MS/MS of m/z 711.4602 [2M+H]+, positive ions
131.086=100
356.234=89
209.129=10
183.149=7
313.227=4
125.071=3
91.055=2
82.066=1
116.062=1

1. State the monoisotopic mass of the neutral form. 355.2260
2. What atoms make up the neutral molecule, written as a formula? C21H29N3O2
3. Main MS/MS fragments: 356.234 C21H30N3O2+, 313.227 C20H29N2O+, 209.129 C11H17N2O2+, 183.149 C10H19N2O+, 131.086 C10H11+, 125.071 C6H9N2O+
4. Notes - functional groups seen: lactam, urea, benzene ring, piperidine
5. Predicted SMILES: O=C(NCc1ccc(C2CC2)cc1)N1CCC(N2CCCCC2=O)CC1
6. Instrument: Bruker timsTOF Pro 2
7. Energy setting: stepped 20/40/60 eV
8. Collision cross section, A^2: 271.6
